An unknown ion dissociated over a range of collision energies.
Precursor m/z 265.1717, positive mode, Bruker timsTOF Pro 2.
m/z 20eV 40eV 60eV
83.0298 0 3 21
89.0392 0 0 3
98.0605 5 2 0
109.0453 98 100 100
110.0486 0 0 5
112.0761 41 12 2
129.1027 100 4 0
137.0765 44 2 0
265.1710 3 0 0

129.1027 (C6H13N2O+) is most intense at low collision energy but is overtaken by 109.0453 (C7H6F+) at high collision energy.
adduct	[M+H]+
fragments	137.0765 C9H10F+; 129.1027 C6H13N2O+; 112.0761 C6H10NO+; 109.0453 C7H6F+
formula	C15H21FN2O
smiles	CCC(NC1CCC(=O)N(C)C1)c1ccccc1F
